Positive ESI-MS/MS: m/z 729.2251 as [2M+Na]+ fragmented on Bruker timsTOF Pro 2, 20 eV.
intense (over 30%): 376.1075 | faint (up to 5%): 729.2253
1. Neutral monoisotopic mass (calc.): 353.1176
2. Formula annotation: C19H16FN3O3
